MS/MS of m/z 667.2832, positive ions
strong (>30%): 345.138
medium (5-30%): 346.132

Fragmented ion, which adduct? [2M+Na]+
Neutral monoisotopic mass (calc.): 322.1463
State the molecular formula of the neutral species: C15H22N4O2S
Write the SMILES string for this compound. CCc1cnc(CNC(=O)NCC2CC(=O)N(C3CC3)C2)s1
Name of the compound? 1-[(1-cyclopropyl-5-oxopyrrolidin-3-yl)methyl]-3-[(5-ethyl-1,3-thiazol-2-yl)methyl]urea
MS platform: Bruker timsTOF Pro 2
CE: 40 eV
Collision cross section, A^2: 248.3
